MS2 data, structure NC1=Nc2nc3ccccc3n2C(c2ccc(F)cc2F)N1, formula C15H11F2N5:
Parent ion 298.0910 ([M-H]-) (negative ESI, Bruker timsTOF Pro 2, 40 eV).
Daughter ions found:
large (30-100%): 157.0518 [C8H5N4-],132.0567 | medium (5-30%): 278.0849 [C15H9FN5-],251.0738,236.0629 [C14H7FN3-],216.0553 [C14H6N3-],142.0411 [C8H4N3-],135.0363 | small (0-5%): 93.0151 [C6H2F-]
Collision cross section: 163.6
